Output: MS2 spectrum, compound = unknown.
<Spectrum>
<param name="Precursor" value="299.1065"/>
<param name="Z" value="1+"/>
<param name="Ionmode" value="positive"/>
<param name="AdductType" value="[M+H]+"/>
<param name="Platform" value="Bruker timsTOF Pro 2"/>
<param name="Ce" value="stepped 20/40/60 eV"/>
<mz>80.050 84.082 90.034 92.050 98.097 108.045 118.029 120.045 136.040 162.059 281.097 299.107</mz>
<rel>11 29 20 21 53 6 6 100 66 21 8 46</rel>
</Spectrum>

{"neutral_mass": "298.0987", "formula": "C13H18N2O4S", "rdbe": "6", "groups": "carboxylic acid; aniline nitrogen; sulfonamide; benzene ring; piperidine", "smiles": "CC1CCCN(S(=O)(=O)Nc2cccc(C(=O)O)c2)C1"}
